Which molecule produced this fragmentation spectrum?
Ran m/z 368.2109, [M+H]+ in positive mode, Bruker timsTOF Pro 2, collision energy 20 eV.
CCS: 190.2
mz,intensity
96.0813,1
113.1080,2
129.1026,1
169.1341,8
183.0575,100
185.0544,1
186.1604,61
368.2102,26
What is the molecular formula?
C19H30ClN3O2
Assigned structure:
COc1c(C)cc(C(C)NC2CCN(CC(=O)N(C)C)CC2)cc1Cl
Identify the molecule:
2-(4-{[1-(3-chloro-4-methoxy-5-methylphenyl)ethyl]amino}piperidin-1-yl)-N,N-dimethylacetamide
